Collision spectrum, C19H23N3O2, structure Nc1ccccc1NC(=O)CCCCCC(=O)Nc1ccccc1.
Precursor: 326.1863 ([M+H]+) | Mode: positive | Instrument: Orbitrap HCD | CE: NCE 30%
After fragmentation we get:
120.0445 20
125.0598 18
172.1124 12
187.1233 17
190.1230 12
215.1183 100
218.1180 66
233.1290 43
